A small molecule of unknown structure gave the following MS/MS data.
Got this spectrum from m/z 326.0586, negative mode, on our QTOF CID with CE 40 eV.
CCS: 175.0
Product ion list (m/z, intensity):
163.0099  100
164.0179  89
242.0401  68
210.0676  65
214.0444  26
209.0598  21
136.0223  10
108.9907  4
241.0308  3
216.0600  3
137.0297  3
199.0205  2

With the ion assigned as [M-H]-, the free molecule has mass 326.0586 + 1.0073 = 327.0659.
formula_candidates=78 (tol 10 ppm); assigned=C14H12F3N3OS; error=+1.7 ppm; rdbe=9
The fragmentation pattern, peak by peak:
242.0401 C12H8N3OS-, loss of C2H3F3
216.0600 C11H10N3S-, loss of C3HF3O
214.0444 C11H8N3S-, loss of C3H3F3O
164.0179 C8H6NOS-, loss of C6H5F3N2
136.0223 C7H6NS-, loss of C7H5F3N2O
108.9907 C3F3O-, loss of C11H11N3S
Fragment-to-structure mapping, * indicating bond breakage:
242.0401 *C(=O)Nc1ccc(Sc2ncccn2)cc1C
216.0600 *Nc1ccc(Sc2ncccn2)cc1C
214.0444 *Nc1ccc(Sc2ncccn2)cc1C
164.0179 *Sc1ccc(NC(*)=O)c(C)c1
Formula C14H12F3N3OS - structure Cc1cc(Sc2ncccn2)ccc1NC(=O)CC(F)(F)F.
